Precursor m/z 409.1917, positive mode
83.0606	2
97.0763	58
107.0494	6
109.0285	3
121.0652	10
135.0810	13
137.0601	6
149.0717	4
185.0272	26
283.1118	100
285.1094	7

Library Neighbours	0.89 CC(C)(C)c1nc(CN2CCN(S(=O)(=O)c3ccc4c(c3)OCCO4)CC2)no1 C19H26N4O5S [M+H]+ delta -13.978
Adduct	[M+H]+
Formula	C19H28N4O4S
Fragments	283.1118 C13H19N2O3S+; 185.0272 C8H9O3S+; 97.0763 C5H9N2+
Smiles	CCOc1ccc(S(=O)(=O)N2CCN(Cc3noc(C(C)(C)C)n3)CC2)cc1
Instrument	Bruker timsTOF Pro 2
Collision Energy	40 eV
Ccs	206.2
